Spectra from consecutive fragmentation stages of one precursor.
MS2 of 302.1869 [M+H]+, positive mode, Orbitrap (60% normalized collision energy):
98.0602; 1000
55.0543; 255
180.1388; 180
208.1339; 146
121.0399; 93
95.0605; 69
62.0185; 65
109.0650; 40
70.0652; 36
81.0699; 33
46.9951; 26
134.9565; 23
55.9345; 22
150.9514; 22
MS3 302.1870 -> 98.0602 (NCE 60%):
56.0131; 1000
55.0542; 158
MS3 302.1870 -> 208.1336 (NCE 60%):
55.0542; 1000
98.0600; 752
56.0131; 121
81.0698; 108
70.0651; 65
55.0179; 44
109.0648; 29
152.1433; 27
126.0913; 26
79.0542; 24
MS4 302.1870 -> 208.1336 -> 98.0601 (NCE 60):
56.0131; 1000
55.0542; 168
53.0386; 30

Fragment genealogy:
C17H24N3O2+ -(C12H16N2O)-> C5H8NO+
C17H24N3O2+ -(C5H6N2)-> C12H18NO2+ -(C7H10O)-> C5H8NO+
Deduce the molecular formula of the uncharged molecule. C17H23N3O2. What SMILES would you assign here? O=C(Nc1ccncc1)C1CCCCC1C(=O)N1CCCC1.
